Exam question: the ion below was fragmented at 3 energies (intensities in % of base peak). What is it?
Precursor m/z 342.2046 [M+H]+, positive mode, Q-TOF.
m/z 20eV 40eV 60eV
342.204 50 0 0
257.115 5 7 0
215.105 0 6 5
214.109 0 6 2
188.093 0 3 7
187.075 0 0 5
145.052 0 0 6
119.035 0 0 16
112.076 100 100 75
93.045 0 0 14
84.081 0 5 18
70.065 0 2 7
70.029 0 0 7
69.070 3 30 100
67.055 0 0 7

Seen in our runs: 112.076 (C6H10NO+) tops the low-energy scan, 69.070 (C5H9+) tops the high-energy scan.
1. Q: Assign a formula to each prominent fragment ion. 112.076 C6H10NO+, 93.045 C5H5N2+, 84.081 C5H10N+, 69.070 C5H9+
2. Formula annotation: C17H23N7O
3. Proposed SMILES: c1cnn(-c2cncc(N3CCN(C(=O)N4CCCCC4)CC3)n2)c1
